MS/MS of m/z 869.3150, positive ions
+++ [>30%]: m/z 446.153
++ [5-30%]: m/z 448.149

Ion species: [2M+Na]+
Elemental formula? C23H25N3O3S
double_bond_equivalents: 13
MS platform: Bruker timsTOF Pro 2
Energy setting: 20 eV
CCS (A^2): 287.6
